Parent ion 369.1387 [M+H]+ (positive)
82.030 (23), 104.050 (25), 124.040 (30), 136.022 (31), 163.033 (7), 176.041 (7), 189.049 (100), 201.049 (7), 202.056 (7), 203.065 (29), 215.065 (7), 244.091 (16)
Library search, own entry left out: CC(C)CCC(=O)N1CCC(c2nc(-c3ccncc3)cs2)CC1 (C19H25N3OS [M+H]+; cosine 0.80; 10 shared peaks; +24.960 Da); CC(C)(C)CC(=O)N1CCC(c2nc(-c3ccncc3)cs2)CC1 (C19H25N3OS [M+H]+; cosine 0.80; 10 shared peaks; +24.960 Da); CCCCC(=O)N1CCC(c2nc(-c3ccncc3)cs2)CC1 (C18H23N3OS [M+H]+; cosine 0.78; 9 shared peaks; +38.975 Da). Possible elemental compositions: C19H20N4O2S (+2.0 ppm), C11H24F3N2O6P (-2.7 ppm), C18H22ClF5 (-4.3 ppm), C14H25ClN2O7 (-9.8 ppm); 104 CHNOPSFCl formulas within 10 ppm. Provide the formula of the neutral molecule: C19H20N4O2S. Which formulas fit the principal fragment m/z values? 203.065 C11H11N2S+; 189.049 C10H9N2S+; 136.022 C7H6NS+; 124.040 C6H6NO2+; 82.030 C4H4NO+. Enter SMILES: Cc1noc(C)c1C(=O)N1CCC(c2nc(-c3ccncc3)cs2)CC1. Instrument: Bruker timsTOF Pro 2. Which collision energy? 60 eV. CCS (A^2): 190.4.
